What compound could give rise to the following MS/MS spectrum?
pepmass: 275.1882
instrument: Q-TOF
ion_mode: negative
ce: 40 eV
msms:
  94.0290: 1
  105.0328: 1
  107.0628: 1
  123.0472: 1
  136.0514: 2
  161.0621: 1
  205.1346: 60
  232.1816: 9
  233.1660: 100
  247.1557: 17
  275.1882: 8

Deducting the [M-H]- adduct from the precursor gives 275.1882 + 1.0073 = 276.1955 Da.
Accurate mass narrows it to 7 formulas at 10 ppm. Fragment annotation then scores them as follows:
C15H24N4O +1.7 ppm, 98%
C12H25FN4O2 -2.5 ppm, 66%
C13H29N2O2P -4.3 ppm, 53%
C8H21FN10 +7.3 ppm, 61%
Fragment-based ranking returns C15H24N4O; error = +1.7 ppm, RDBE = 6.
Which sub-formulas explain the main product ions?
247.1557 C13H19N4O-, loss of ethylene (C2H4)
232.1816 C14H22N3-, loss of CHNO
Verdict: Nc1nc(O)cc(C2CCN(CCCC3CCC3)C2)n1 (formula C15H24N4O).
